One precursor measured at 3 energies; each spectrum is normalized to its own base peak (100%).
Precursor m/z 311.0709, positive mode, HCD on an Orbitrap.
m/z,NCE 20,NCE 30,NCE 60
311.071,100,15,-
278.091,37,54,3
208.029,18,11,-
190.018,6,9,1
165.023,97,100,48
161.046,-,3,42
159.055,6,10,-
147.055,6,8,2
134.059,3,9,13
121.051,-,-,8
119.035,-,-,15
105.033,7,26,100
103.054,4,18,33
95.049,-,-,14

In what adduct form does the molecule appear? [M+H]+. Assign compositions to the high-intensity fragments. 165.023 C6H5N4S+; 159.055 C9H7N2O+; 119.035 C5H3N4+. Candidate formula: C14H10N6OS. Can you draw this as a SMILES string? c1ccc(-c2nnc(CSc3ncnc4nc[nH]c34)o2)cc1.
